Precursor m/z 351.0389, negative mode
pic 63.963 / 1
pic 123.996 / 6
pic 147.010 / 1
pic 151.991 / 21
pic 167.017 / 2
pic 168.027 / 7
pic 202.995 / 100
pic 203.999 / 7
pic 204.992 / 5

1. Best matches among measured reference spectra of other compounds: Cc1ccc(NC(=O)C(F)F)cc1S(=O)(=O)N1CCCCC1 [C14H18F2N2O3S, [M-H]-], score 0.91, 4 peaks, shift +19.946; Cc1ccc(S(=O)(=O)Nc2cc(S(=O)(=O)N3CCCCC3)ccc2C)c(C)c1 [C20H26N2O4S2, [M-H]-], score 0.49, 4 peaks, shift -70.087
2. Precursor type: [M-H]-
3. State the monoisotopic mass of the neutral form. 352.0460
4. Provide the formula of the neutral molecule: C13H15ClF2N2O3S
5. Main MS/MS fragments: 168.027 C8H4F2NO-, 151.991 C7H3ClNO-, 123.996 C6H3ClN-
6. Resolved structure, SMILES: O=C(Nc1ccc(Cl)c(S(=O)(=O)N2CCCCC2)c1)C(F)F
7. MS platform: Bruker timsTOF Pro 2
8. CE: 60 eV
9. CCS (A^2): 173.0
